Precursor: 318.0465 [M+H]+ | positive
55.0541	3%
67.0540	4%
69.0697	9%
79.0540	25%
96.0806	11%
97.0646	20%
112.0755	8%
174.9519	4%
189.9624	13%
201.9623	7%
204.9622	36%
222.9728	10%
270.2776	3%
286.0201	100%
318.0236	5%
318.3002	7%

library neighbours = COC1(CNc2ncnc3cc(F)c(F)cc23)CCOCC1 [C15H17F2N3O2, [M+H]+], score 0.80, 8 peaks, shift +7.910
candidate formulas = C12H15NO5S2 (+0.2 ppm), C8H3F4N9O (-1.4 ppm), C14H14Cl2FNO2 (+2.1 ppm), C7H7F4N5O5 (+2.8 ppm); 36 CHNOPSFCl formulas within 5 ppm
formula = C12H15NO5S2
fragments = 286.0201 C11H12NO4S2+, 204.9622 C6H5O4S2+, 189.9624 C5H4NO3S2+, 112.0755 C6H10NO+, 97.0646 C6H9O+, 96.0806 C6H10N+, 79.0540 C6H7+, 69.0697 C5H9+
smiles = C(=O)(OC)c1sccc1S(=O)(=O)N1C2CCC1COC2
instrument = Orbitrap ID-X
collision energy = NCE 30%
